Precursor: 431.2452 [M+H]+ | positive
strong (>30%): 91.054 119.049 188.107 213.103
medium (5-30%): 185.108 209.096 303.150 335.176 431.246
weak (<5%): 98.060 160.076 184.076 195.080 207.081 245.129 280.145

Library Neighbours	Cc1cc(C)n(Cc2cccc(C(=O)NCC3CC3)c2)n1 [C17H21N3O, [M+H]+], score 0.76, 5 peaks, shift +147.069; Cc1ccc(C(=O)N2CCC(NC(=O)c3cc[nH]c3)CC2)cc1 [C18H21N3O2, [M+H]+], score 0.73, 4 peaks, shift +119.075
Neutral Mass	430.2369
Candidate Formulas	C14H34N6O9 (-1.9 ppm), C26H30N4O2 (+2.4 ppm), C16H34N10S2 (-7.0 ppm); 102 CHNOPSFCl formulas within 10 ppm
Formula	C26H30N4O2
Fragments	213.103 C13H13N2O+, 188.107 C12H14NO+, 91.054 C7H7+
Groups	amide; tertiary amine; benzene ring; morpholine; pyrrolidine; pyrazole
Smiles	Cc1cc(C)n(Cc2cccc(C(=O)N3CC4OCCN(Cc5ccccc5)C4C3)c2)n1
Instrument	Bruker timsTOF Pro 2
Collision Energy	40 eV
Ccs	204.8
